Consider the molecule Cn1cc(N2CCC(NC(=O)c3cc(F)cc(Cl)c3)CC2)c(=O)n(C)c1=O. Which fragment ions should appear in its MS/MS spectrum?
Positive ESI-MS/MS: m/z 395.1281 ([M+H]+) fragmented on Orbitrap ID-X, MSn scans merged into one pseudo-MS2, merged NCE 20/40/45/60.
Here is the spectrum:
# >30%
395.1270 [C18H21ClFN4O3+] 168.0767 [C7H10N3O2+] 42.0338 [C2H4N+]
# 5-30%
222.1233 [C11H16N3O2+] 156.9848 [C7H3ClFO+] 83.0602 [C4H7N2+] 56.0494 [C3H6N+]
# <5%
41.0260 [C2H3N+]
